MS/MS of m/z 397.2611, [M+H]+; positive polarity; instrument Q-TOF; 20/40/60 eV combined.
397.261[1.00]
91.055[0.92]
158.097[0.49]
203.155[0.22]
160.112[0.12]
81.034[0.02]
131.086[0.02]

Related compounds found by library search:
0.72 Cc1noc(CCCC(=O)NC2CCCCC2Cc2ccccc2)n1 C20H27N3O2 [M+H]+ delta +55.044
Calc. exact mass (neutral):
396.2525
From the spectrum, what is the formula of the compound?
C23H32N4O2
The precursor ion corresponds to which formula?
C23H33N4O2+
Which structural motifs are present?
amide, tertiary amine, benzene ring, piperazine, pyrrolidine, furan
Candidate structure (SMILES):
CN(CC(=O)N1CCN(Cc2ccco2)CC1)C1CCN(Cc2ccccc2)C1
Which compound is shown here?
2-[(1-benzylpyrrolidin-3-yl)(methyl)amino]-1-{4-[(furan-2-yl)methyl]piperazin-1-yl}ethan-1-one
